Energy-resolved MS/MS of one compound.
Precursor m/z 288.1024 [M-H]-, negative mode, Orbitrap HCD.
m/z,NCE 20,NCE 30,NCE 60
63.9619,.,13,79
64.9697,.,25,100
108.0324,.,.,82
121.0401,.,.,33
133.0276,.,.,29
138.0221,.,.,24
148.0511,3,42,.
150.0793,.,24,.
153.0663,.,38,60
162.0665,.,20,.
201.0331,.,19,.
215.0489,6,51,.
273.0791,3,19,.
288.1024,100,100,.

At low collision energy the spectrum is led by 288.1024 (C11H18N3O4S-); at high energy, 64.9697 (HO2S-) takes over.
Formula	C11H19N3O4S
Smiles	CCNS(=O)(=O)c1cc(OC)ncc1NCCOC
